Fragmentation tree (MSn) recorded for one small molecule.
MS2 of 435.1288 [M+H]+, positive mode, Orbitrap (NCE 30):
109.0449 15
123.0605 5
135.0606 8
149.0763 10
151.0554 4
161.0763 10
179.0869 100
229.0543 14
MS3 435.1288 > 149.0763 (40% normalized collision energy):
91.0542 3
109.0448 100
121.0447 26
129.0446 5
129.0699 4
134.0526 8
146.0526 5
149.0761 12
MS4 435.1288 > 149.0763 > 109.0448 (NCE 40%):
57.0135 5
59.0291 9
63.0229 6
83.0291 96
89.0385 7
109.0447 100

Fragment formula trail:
C22H22ClF2N2O3+ -(C12H12ClFN2O3)-> C10H10F+ -(C3H4)-> C7H6F+
Formula	C22H21ClF2N2O3
Name	N-[1-(4-chloro-3-fluorophenyl)-2-oxopyrrolidin-3-yl]-4-(4-fluorophenyl)oxane-4-carboxamide
Smiles	O=C1C(NC(=O)C2(c3ccc(F)cc3)CCOCC2)CCN1c1ccc(Cl)c(F)c1
